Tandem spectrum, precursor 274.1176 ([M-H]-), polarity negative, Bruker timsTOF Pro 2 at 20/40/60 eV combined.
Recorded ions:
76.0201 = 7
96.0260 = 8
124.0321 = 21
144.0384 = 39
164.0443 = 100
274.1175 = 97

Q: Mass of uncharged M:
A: 275.1245
Q: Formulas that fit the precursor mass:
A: C12H16F3N3O (+1.2 ppm), C10H13N9O (+2.1 ppm), C8H18N7O2P (-3.9 ppm), C9H18ClN7O (-4.6 ppm); 16 CHNOPSFCl formulas within 10 ppm
Q: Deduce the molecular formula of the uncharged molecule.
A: C12H16F3N3O
Q: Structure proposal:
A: Cc1c(C(F)(F)F)n[nH]c1NC(=O)CC(C)C1CC1
